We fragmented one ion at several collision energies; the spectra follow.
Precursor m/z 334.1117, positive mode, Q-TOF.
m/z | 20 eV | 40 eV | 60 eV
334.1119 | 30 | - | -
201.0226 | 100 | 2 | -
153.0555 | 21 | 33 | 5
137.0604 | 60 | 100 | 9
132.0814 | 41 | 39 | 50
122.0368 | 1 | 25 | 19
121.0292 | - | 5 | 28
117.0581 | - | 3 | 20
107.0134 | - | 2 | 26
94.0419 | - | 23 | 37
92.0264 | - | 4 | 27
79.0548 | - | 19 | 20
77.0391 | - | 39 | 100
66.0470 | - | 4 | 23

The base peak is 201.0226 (C8H9O4S+) when the collision energy is low and 77.0391 (C6H5+) when it is high.
1. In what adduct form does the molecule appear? [M+H]+
2. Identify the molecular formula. C17H19NO4S
3. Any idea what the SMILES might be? COc1ccc(S(=O)(=O)N2CCc3ccccc3C2)cc1OC
